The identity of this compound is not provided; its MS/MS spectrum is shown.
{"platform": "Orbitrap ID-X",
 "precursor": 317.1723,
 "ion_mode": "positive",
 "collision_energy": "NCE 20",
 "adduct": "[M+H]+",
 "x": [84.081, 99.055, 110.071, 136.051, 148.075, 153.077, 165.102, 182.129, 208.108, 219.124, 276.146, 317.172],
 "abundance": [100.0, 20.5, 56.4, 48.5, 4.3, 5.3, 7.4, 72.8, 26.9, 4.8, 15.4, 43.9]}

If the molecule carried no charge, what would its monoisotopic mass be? 316.1648. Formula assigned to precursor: C15H21N6O2+. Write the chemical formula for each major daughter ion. 208.108 C10H14N3O2+, 182.129 C9H16N3O+, 136.051 C6H6N3O+, 110.071 C5H8N3+, 84.081 C5H10N+. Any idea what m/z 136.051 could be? C6H6N3O+. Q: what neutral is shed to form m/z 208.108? C5H7N3. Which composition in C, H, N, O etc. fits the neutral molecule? C15H20N6O2. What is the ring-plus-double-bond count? 9. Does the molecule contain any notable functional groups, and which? urea; pyrazole; pyrimidine. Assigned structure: c1nc(C)ncc1NC(=O)NC1CCCC1Oc1cnn(C)c1.
